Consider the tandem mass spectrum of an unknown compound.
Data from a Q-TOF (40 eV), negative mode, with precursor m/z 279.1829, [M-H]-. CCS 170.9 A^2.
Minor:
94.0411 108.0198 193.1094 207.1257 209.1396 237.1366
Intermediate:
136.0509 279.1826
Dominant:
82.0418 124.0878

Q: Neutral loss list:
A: C3H6 (propene) to 237.1366
Q: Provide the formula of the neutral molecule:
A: C14H24N4O2
Q: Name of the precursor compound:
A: 2-(6-methyl-1,4-oxazepan-4-yl)-N-(2-propyl-2,3-dihydro-1H-pyrazol-3-ylidene)acetamide
Q: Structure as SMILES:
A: CCCn1[nH]ccc1=NC(=O)CN1CCOCC(C)C1
